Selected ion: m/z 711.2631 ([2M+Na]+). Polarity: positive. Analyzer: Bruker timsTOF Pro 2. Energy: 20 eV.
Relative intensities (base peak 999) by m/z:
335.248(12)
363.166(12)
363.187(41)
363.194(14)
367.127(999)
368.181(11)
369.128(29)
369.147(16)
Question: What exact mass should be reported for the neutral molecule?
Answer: 344.1372
Question: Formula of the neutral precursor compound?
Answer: C18H20N2O5
Question: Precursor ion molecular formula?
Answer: C36H40N4NaO10+
